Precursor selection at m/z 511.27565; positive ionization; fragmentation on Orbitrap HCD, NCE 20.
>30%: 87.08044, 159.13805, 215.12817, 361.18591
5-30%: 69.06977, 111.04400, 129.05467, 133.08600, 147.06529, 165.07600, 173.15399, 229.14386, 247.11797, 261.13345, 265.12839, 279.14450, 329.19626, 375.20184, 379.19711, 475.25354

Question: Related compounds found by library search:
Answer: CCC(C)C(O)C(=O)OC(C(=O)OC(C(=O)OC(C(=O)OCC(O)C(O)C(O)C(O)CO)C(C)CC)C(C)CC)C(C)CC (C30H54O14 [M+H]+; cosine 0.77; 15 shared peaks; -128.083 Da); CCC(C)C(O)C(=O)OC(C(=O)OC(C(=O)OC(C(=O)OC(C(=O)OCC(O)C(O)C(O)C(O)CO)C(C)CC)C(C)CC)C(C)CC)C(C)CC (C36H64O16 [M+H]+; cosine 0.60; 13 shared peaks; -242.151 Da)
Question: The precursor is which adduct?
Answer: [M+H]+
Question: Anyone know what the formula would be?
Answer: C23H42O12
Question: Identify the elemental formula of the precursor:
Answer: C23H43O12+
Question: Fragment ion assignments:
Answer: 361.18591 C17H29O8+; 261.13345 C12H21O6+; 229.14386 C12H21O4+; 215.12817 C11H19O4+; 173.15399 C10H21O2+; 165.07600 C6H13O5+; 159.13805 C9H19O2+; 87.08044 C5H11O+
Question: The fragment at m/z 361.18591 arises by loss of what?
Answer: C6H14O4
Question: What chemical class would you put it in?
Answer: Depsipeptides
Question: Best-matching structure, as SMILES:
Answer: C(C)C(C)C(OC(=O)C(OC(=O)C(O)C(C)CC)C(C)C)C(=O)OCC(O)C(O)C(O)C(O)CO
